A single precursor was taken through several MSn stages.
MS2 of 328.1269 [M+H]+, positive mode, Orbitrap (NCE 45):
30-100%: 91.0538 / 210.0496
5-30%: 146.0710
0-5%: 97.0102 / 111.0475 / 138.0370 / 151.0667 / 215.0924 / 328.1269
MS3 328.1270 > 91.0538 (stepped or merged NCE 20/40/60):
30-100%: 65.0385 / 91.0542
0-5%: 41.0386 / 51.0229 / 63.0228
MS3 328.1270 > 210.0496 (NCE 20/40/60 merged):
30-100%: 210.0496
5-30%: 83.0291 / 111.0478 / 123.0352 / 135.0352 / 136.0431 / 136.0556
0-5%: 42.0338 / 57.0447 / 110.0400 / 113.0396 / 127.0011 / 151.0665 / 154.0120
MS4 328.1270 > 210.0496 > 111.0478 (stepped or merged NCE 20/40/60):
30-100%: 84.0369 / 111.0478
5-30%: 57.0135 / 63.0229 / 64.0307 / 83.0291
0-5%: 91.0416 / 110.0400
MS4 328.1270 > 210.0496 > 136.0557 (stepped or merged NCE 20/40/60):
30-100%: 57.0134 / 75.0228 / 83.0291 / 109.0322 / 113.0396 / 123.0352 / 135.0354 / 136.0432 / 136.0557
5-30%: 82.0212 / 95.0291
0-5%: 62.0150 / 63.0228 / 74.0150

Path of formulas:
C18H19FN3S+ -(C11H12FN3S)-> C7H7+
C18H19FN3S+ -(C9H10)-> C9H9FN3S+
Question: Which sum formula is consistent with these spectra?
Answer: C18H18FN3S
Question: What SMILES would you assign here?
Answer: Cc1nnc(SCCCc2ccccc2)n1-c1ccc(F)cc1
